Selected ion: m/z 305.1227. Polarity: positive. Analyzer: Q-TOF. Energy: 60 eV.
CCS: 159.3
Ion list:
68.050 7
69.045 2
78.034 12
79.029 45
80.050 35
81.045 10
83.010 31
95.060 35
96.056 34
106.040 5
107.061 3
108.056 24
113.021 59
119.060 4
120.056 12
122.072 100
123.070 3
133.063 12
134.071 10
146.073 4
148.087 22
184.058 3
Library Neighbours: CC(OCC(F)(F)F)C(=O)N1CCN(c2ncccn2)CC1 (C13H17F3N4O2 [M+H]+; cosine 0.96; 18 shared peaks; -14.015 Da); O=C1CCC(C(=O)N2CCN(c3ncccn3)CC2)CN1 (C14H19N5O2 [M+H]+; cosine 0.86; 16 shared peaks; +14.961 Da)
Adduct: [M+H]+
Formula: C12H15F3N4O2
Fragments: 122.072 C6H8N3+; 113.021 C3H4F3O+; 108.056 C5H6N3+; 96.056 C4H6N3+; 95.060 C5H7N2+; 83.010 C2H2F3+; 80.050 C5H6N+; 79.029 C4H3N2+
Smiles: O=C(COCC(F)(F)F)N1CCN(c2ncccn2)CC1
